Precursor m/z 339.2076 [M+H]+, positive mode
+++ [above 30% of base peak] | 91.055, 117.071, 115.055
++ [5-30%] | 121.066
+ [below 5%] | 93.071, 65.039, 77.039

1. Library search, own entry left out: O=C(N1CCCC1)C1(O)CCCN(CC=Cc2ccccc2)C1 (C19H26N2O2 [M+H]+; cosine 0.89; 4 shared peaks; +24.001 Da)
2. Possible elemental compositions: C21H26N2O2 (+2.6 ppm), C16H32FO4P (-5.6 ppm), C14H31N2O5P (+9.7 ppm); 30 CHNOPSFCl formulas within 10 ppm
3. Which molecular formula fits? C21H26N2O2
4. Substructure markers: 91.055 = benzyl/tropylium
5. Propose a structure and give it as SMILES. CCCN(C(=O)NCc1ccccc1OC)C1CCc2ccccc21
6. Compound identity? 3-(2,3-dihydro-1H-inden-1-yl)-1-[(2-methoxyphenyl)methyl]-3-propylurea
7. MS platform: Bruker timsTOF Pro 2
8. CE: 60 eV
9. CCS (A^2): 178.7
